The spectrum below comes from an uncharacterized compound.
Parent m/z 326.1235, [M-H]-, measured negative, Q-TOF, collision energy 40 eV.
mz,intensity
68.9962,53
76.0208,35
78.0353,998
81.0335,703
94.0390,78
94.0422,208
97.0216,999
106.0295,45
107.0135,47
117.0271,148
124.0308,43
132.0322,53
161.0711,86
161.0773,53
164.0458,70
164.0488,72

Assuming [M-H]-, what neutral mass results? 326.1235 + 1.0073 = 327.1308 Da.
Taking C14H16F3N5O from the 41 candidates at 10 ppm (+0.2 ppm error, RDBE 8).
Peak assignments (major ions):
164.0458 C5H5F3N3-, loss of C9H10N2O
161.0711 C9H9N2O-, loss of C5H6F3N3
124.0308 C5H3FN3-, loss of C9H12F2N2O
78.0353 C5H4N-, loss of C9H11F3N4O
68.9962 CF3-, loss of C13H15N5O
Candidate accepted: CCC(NC(=O)Nc1cnn(CC(F)(F)F)c1)c1ccncc1, C14H16F3N5O.
